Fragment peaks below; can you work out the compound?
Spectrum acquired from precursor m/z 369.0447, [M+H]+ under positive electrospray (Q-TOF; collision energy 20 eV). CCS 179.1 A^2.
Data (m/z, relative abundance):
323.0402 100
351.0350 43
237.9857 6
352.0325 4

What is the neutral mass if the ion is [M+H]+? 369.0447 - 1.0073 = 368.0374 Da.
Allowing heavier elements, C15H17BrN2O4 fits at +0.7 ppm (RDBE 8).
Diagnostic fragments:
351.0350 C15H16BrN2O3+, loss of water (H2O)
323.0402 C14H16BrN2O2+, loss of formic acid (or H2O + CO) (CH2O2)
237.9857 C10H9BrNO+, loss of C5H9NO3
Rough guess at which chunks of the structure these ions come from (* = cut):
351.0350 *C(=O)C(C)N(C)C(=O)C1CCN(c2cccc(Br)c2)C1=O
323.0402 *C(C)N(C)C(=O)C1CCN(c2cccc(Br)c2)C1=O
237.9857 *C1CCN(c2cccc(Br)c2)C1=O
The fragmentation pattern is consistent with CC(C(=O)O)N(C)C(=O)C1CCN(c2cccc(Br)c2)C1=O, formula C15H17BrN2O4.
